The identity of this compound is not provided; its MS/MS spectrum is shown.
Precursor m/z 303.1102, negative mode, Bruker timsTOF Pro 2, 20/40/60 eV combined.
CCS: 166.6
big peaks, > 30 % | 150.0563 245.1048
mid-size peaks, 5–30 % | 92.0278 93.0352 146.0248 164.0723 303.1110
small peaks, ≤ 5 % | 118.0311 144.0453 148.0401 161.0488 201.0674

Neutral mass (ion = [M-H]-): 303.1102 + 1.0073 = 304.1175 Da.
Taking C14H16N4O4 from the 41 candidates at 10 ppm (+1.1 ppm error, RDBE 9).
Fragment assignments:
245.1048 C12H13N4O2-, loss of C2H2O2
164.0723 C9H10NO2-, loss of C5H5N3O2
150.0563 C8H8NO2-, loss of C6H7N3O2
146.0248 C8H4NO2-, loss of C6H11N3O2
93.0352 C6H5O-, loss of C8H10N4O3
Candidate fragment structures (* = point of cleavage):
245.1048 *Oc1cccc(C(=O)N(C)Cc2cn(C)nn2)c1
150.0563 *Oc1cccc(C(=O)N(*)C)c1
146.0248 *Oc1cccc(C(=O)N(*)C)c1
93.0352 *Oc1cccc(*)c1
Identity: 2-(3-{methyl[(1-methyl-1H-1,2,3-triazol-4-yl)methyl]carbamoyl}phenoxy)acetic acid, C14H16N4O4, structure CN(Cc1cn(C)nn1)C(=O)c1cccc(OCC(=O)O)c1.
